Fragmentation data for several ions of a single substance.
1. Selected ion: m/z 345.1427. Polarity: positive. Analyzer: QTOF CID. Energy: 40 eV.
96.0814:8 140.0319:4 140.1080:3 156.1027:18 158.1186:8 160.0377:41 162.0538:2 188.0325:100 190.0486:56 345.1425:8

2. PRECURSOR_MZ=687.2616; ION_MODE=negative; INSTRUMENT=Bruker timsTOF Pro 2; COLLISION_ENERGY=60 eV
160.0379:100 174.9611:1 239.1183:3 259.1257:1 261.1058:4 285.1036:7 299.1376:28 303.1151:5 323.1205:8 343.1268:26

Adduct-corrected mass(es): 344.1354 from 345.1427 as [M+H]+, 344.1344 from 687.2616 as [2M-H]-.
1. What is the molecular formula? C16H19F3N2O3
2. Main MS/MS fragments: from the [M+H]+ precursor, 190.0486 C8H7F3NO+, 188.0325 C8H5F3NO+, 160.0377 C7H5F3N+, 156.1027 C8H14NO2+, 96.0814 C6H10N+
3. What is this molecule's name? 2-{1-[2-methyl-5-(trifluoromethyl)pyridine-3-carbonyl]azepan-4-yl}acetic acid
4. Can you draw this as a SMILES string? Cc1ncc(C(F)(F)F)cc1C(=O)N1CCCC(CC(=O)O)CC1
